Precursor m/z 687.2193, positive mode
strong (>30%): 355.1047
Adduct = [2M+Na]+
Formula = C15H16F4N2O2
Instrument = Bruker timsTOF Pro 2
Collision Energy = 40 eV
Ccs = 243.4
